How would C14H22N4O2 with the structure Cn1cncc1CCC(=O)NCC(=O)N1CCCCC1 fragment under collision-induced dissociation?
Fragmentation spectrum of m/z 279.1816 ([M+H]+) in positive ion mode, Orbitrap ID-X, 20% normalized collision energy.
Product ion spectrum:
    279.182 [100] [C14H23N4O2+]
    194.092 [20] [C9H12N3O2+]
    166.098 [7] [C8H12N3O+]
    86.096 [3] [C5H12N+]
    137.071 [2] [C7H9N2O+]
